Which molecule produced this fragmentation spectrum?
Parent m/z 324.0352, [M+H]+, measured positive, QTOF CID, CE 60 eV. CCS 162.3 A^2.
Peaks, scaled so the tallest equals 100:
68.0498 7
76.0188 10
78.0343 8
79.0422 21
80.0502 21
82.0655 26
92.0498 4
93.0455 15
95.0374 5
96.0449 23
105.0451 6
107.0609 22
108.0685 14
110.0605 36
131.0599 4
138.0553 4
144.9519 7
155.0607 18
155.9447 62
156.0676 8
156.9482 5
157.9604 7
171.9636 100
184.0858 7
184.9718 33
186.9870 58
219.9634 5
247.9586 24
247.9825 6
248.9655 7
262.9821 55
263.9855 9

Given [M+H]+, one obtains M = 324.0352 - 1.0073 = 323.0279 Da.
The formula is C13H14BrN3O2 (+3.0 ppm, RDBE 8).
Fragment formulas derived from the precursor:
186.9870 C6H8BrN2+, loss of C7H7NO2
184.9718 C6H6BrN2+, loss of C7H9NO2
171.9636 C5H5BrN2+, loss of C8H10NO2
155.9447 C5H3BrN+, loss of C8H12N2O2
110.0605 C6H8NO+, loss of C7H7BrN2O
107.0609 C6H7N2+, loss of C7H8BrNO2
96.0449 C5H6NO+, loss of C8H9BrN2O
82.0655 C5H8N+, loss of C8H7BrN2O2
80.0502 C5H6N+, loss of C8H9BrN2O2
Structural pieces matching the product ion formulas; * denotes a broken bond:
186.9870 *N(C)c1ncccc1Br
184.9718 *N(C)c1ncccc1Br
171.9636 *N(*)c1ncccc1Br
155.9447 *c1ncccc1Br
Solution: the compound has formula C13H14BrN3O2 and SMILES N(C)(C(=O)Cc1c(C)noc1C)c1ncccc1Br.
